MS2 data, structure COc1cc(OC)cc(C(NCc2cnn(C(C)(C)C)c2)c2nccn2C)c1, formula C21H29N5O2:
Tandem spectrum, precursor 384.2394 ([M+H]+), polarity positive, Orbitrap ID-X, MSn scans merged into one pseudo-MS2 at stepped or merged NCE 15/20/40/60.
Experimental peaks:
81.045=22 C4H5N2+; 137.107=6 C8H13N2+; 145.076=9 C9H9N2+; 157.076=9; 158.084=5; 159.092=12; 173.071=36; 187.087=10 C11H11N2O+; 201.066=9; 215.082=5 C12H11N2O2+; 216.089=56 C12H12N2O2+; 231.113=100 C13H15N2O2+
